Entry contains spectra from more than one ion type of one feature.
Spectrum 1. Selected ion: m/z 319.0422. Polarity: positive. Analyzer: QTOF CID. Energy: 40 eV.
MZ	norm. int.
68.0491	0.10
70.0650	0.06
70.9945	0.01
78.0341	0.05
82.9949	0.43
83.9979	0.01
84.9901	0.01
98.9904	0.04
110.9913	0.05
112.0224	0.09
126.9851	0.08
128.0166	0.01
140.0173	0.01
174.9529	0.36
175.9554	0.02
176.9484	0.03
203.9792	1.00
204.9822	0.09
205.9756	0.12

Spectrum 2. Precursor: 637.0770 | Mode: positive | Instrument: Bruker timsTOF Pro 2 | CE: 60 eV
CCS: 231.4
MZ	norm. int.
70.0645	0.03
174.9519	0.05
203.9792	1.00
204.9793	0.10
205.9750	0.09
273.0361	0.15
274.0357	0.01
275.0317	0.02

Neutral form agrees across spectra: 318.0349 from 319.0422 as [M+H]+, 318.0349 from 637.0770 as [2M+H]+.
{"formula": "C11H14N2O5S2", "fragments": "from the [M+H]+ precursor, 203.9792 C6H6NO3S2+, 174.9529 C5H3O3S2+, 112.0224 C5H6NS+, 82.9949 C4H3S+, 68.0491 C4H6N+", "smiles": "CNS(=O)(=O)c1csc(C(=O)N2CCCC2C(=O)O)c1"}
